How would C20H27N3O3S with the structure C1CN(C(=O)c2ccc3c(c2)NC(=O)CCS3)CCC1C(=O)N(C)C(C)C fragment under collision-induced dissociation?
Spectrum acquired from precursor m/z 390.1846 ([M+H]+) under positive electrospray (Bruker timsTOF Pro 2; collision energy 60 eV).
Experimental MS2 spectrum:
peak_list = {206.028: 100, 122.007: 34, 178.033: 34, 151.022: 33, 136.022: 23, 152.018: 20, 150.038: 17, 124.022: 15, 117.058: 12, 150.001: 11, 177.996: 7, 123.027: 7}
